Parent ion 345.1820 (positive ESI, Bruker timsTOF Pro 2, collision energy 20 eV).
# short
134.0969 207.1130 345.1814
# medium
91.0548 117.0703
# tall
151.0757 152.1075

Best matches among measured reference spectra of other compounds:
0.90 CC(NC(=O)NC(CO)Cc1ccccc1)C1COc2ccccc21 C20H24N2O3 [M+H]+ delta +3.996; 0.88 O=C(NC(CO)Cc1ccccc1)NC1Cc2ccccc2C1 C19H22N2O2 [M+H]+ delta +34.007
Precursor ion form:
[M+H]+
Neutral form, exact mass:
344.1736
Suggest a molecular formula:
C19H24N2O4
Determine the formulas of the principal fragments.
152.1075 C9H14NO+, 151.0757 C9H11O2+, 117.0703 C9H9+, 91.0548 C7H7+
Fingerprint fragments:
91.0548 = benzyl/tropylium
Predicted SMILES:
COc1ccc(CNC(=O)NC(CO)Cc2ccccc2)cc1OC
